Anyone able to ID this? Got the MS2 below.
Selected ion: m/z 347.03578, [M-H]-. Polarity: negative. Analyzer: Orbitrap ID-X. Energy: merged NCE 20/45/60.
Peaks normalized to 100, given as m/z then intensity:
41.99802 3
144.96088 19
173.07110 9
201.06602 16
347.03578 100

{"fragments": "201.06602 C11H9N2O2-, 173.07110 C10H9N2O-, 144.96088 C6H3Cl2-", "diagnostic_ions": "41.99802 = cyanate", "formula": "C17H14Cl2N2O2", "smiles": "O=C(Nc1ccc(N2CCCC2=O)cc1)c1ccc(Cl)c(Cl)c1"}
